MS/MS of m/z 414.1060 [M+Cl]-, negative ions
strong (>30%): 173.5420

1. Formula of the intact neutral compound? C18H22FN3O3S
2. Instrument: Orbitrap ID-X
3. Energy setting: merged NCE 15/20/60
